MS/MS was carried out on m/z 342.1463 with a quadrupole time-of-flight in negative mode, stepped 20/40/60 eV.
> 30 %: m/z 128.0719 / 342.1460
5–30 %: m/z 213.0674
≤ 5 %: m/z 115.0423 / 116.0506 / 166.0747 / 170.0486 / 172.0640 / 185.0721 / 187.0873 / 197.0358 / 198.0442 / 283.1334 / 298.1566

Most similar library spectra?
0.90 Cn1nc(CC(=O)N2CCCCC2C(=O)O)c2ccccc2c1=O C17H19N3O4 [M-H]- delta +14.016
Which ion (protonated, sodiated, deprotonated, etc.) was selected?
[M-H]-
Possible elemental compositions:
C18H21N3O4 (+1.1 ppm), C15H25N3O4S (-8.7 ppm), C15H31Cl2NOS (+9.4 ppm); 51 CHNOPSFCl formulas within 10 ppm
Which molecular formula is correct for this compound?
C18H21N3O4
MS2 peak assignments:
213.0674 C12H9N2O2-, 128.0719 C6H10NO2-, 116.0506 C8H6N-
Rings/DBs:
10
Give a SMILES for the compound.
CN(CC(=O)N1CCC(C(=O)O)CC1)C(=O)c1cccc(CC#N)c1
